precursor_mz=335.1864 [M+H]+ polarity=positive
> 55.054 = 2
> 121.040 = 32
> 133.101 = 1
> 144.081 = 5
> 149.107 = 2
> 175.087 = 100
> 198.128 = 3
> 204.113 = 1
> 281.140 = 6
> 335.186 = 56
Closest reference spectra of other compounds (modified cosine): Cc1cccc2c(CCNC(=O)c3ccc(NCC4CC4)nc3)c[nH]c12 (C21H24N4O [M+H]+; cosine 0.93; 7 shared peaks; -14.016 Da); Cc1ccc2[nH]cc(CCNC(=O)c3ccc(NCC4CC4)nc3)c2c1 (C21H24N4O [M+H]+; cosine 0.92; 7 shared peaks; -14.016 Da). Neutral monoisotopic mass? 334.1794. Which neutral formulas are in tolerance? C12H23F5N4O (-0.2 ppm), C20H22N4O (-0.7 ppm), C13H19FN10 (+3.9 ppm), C17H23FN4O2 (-4.1 ppm), C8H25F2N8O2P (-4.5 ppm); 17 CHNOPSFCl formulas within 5 ppm. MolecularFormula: C20H22N4O. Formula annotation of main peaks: 281.140 C16H17N4O+; 175.087 C10H11N2O+; 121.040 C6H5N2O+. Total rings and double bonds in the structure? 12. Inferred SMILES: O=C(NCCc1c[nH]c2ccccc12)c1ccc(NCC2CC2)nc1. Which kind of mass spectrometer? Orbitrap ID-X. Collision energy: NCE 20.
